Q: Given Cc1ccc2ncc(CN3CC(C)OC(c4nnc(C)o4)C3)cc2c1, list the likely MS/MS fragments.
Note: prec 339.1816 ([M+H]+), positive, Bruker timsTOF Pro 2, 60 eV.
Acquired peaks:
# STRONG [30-100%]
156.0816 [C11H10N+] 129.0704 158.0972 [C11H12N+] 128.0629 157.0889 [C11H11N+]
# MEDIUM [5-30%]
141.0584 [C10H7N+] 127.0549 [C10H7+] 154.0662 [C11H8N+]
Collision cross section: 180.8
